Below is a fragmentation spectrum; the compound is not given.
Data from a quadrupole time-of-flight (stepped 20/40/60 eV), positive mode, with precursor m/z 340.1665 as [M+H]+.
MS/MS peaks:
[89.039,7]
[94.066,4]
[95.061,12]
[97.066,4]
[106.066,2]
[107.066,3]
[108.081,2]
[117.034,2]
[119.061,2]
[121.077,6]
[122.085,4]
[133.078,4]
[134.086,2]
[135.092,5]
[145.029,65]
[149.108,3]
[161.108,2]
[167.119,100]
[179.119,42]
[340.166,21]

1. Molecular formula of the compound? C19H21N3O3
2. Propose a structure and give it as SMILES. c1(C2OCCCC2CNC(=O)c2coc3ccccc23)ccnn1C
